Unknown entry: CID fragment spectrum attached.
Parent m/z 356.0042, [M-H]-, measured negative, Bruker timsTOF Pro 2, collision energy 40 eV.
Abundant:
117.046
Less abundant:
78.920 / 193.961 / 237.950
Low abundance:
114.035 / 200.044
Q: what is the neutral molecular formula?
C16H12BrN3O2
Which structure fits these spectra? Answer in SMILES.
N#Cc1cccc(NC(=O)CNC(=O)c2cccc(Br)c2)c1
